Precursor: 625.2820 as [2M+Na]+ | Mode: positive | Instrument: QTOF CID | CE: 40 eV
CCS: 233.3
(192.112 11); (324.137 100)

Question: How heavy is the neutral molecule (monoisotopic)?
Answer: 301.1460
Question: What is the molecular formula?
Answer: C13H23N3O3S
Question: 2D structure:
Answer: N1CCN(C2CCCN(S(=O)(=O)CC3(C)CC3)C2)C1=O
